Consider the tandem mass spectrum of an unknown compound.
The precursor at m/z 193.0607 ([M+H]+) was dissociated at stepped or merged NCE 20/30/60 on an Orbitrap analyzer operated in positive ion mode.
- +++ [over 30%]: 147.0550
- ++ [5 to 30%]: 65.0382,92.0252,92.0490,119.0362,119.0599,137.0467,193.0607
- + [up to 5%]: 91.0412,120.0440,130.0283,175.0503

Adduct [M+H]+ -> M = 193.0607 - 1.0073 = 192.0534 Da
2 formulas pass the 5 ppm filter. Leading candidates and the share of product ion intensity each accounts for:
C9H8N2O3 -0.4 ppm, 99%
C7H10F2N2S +0.8 ppm, 10%
A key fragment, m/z 147.0550, matches C8H7N2O+ derived from C9H8N2O3 and has no counterpart in C7H10F2N2S.
Consensus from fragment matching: C9H8N2O3 (-0.4 ppm error, RDBE 7).
Fragment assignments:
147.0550 C8H7N2O+, loss of formic acid (or H2O + CO) (CH2O2)
119.0599 C7H7N2+, loss of C2H2O3
Fragments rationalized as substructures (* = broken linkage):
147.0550 *Cn1[nH]c2ccccc2c1=O
Annotation: c12ccccc1[nH]n(CC(=O)O)c2=O, C9H8N2O3
